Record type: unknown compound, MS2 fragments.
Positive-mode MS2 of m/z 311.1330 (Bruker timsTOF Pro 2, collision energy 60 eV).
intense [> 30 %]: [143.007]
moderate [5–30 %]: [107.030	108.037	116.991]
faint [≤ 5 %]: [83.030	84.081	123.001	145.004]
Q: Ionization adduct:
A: [M+H]+
Q: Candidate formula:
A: C16H20ClFN2O
Q: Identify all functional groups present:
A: lactam; tertiary amine; benzene ring; piperidine; aryl fluoride; aryl chloride
Q: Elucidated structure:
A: O=C1CC(C2CCCCN2Cc2cc(F)ccc2Cl)CN1
